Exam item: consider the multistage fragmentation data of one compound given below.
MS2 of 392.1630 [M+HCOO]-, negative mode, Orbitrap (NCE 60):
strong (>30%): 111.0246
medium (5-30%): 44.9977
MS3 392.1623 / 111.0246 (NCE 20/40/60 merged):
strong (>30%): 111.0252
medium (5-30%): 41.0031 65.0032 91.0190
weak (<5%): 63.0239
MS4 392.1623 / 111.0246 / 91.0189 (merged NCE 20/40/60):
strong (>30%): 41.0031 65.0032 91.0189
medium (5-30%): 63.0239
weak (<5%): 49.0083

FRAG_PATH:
C19H23FN3O5-, minus C13H19N3O4 gives C6H4FO-, minus FH gives C6H3O-
Formula: C18H22FN3O3
Smiles: O=C(CCOc1ccccc1F)NC1CC(Cn2ccnc2)CC1O
